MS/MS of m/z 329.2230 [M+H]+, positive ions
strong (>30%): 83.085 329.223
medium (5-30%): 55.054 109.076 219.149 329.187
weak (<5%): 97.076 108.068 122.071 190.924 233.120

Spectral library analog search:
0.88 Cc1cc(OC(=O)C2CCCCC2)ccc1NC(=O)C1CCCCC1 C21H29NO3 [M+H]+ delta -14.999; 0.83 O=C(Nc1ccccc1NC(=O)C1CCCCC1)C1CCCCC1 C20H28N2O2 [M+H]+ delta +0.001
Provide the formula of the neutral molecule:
C20H28N2O2
Deduce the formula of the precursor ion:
C20H29N2O2+
Groups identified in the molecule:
amide; benzene ring
Structure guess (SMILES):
O=C(Nc1ccc(NC(=O)C2CCCCC2)cc1)C1CCCCC1
MS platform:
Orbitrap ID-X
Collision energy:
NCE 20/60 merged
